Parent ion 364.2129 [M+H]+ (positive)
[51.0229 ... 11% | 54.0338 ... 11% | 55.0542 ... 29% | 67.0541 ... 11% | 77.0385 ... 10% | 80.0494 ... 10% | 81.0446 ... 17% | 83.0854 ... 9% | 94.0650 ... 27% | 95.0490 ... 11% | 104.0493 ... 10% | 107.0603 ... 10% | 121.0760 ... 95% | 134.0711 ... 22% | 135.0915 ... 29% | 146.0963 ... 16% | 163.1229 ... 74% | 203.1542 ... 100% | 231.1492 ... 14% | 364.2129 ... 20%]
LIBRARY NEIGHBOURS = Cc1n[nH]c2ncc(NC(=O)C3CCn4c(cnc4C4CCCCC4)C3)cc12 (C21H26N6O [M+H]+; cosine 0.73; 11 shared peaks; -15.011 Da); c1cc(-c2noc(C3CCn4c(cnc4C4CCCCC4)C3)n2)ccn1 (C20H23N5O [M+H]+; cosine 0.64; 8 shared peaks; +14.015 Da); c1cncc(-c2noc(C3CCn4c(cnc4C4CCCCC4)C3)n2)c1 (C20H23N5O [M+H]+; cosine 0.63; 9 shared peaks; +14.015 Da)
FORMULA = C21H25N5O
FRAGMENTS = 203.1542 C13H19N2+, 163.1229 C10H15N2+, 135.0915 C8H11N2+, 121.0760 C7H9N2+, 55.0542 C4H7+
RDBE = 12
SMILES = O=C(Nc1ccc2[nH]ncc2c1)C1CCn2c(cnc2C2CCCCC2)C1
INSTRUMENT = Orbitrap ID-X, MSn scans merged into one pseudo-MS2
COLLISION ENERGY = stepped or merged NCE 20/40/60
